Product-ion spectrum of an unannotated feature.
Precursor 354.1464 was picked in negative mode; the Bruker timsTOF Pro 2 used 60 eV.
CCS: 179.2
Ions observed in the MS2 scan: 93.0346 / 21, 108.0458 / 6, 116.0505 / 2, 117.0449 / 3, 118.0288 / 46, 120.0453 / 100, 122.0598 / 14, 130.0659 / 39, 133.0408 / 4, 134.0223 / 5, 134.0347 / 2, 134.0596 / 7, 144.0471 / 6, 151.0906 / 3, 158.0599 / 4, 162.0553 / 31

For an [M-H]- ion, the uncharged species has mass 354.1464 + 1.0073 = 355.1537 Da.
For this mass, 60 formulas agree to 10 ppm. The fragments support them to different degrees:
C19H21N3O4 +1.3 ppm, 100%
C16H22FN3O5 -1.9 ppm, 100%
C13H22N7O3P +4.2 ppm, 100%
C12H18FN9O3 +5.7 ppm, 100%
Equal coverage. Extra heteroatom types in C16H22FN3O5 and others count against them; C19H21N3O4 stands (+1.3 ppm, RDBE 11).
Major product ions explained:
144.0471 C9H6NO-, loss of C10H14N2O3
133.0408 C7H5N2O-, loss of C12H15NO3
108.0458 C6H6NO-, loss of C13H14N2O3
93.0346 C6H5O-, loss of C13H15N3O3
Substructure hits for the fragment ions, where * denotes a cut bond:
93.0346 *Oc1ccccc1*
With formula C19H21N3O4, the structure that explains the spectrum is Cc1cc(C)c(CNC(=O)CN2C(=O)C(C)Oc3ccccc32)c(=O)[nH]1.
